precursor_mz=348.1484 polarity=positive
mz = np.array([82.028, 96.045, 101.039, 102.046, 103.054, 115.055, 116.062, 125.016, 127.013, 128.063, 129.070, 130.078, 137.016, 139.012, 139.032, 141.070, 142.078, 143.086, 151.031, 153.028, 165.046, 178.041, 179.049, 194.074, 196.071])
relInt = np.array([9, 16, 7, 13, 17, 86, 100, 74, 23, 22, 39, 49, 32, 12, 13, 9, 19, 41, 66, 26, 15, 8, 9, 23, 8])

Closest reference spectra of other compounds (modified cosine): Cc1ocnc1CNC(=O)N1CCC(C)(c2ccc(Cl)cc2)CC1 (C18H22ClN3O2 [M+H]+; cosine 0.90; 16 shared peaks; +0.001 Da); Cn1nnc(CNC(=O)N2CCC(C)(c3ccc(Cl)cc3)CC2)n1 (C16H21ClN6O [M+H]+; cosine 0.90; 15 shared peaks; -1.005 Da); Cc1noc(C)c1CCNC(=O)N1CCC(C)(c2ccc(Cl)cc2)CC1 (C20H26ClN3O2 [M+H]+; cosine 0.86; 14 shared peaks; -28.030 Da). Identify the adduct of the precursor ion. [M+H]+. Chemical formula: C18H22ClN3O2. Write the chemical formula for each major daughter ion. 151.031 C9H8Cl+, 143.086 C11H11+, 137.016 C8H6Cl+, 130.078 C10H10+, 129.070 C10H9+, 125.016 C7H6Cl+, 116.062 C9H8+, 115.055 C9H7+. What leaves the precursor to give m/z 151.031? C9H15N3O2. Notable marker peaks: 125.016 = chlorobenzyl. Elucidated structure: Cc1cc(CNC(=O)N2CCC(C)(c3ccc(Cl)cc3)CC2)on1. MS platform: Bruker timsTOF Pro 2. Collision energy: 60 eV. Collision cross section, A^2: 183.7.
